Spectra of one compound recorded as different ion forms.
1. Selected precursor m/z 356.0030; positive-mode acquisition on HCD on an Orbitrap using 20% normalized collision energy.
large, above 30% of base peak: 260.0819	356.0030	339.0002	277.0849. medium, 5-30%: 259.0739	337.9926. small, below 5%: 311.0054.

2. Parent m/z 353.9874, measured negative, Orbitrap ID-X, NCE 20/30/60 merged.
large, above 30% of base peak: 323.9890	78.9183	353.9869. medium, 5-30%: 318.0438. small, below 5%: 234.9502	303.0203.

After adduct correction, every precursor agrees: 354.9957 from 356.0030 as [M+H]+; 354.9947 from 353.9874 as [M-H]-.
- Which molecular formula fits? C16H10BrN3O2
- Dominant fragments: from the [M+H]+ precursor, 339.0002 C16H10BrN3O+; 337.9926 C16H9BrN3O+; 277.0849 C16H11N3O2+; 260.0819 C16H10N3O+; 259.0739 C16H9N3O+
- SMILES: O=Nc1c(-c2c(O)[nH]c3cc(Br)ccc23)[nH]c2ccccc12
